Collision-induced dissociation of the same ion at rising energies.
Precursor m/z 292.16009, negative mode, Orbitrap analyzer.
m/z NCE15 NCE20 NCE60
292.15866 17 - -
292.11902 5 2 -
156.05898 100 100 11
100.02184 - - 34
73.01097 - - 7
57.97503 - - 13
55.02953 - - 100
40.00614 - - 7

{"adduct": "[M-H]-", "formula": "C14H23N5S", "smiles": "C(C)Cc1nsc(N(C)Cc2cc(C(C)(C)C)n[nH]2)n1"}
